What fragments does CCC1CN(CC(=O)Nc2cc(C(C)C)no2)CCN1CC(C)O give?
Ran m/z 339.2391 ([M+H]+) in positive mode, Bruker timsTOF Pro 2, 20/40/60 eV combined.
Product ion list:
INTENSE: [339.240 [C17H31N4O3+] 185.165 [C10H21N2O+]]
MODERATE: [256.167 156.126 [C8H16N2O+] 111.092 [C6H11N2+] 68.013 [C3H2NO+] 102.091 [C5H12NO+] 84.081 [C5H10N+]]
Collision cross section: 191.3
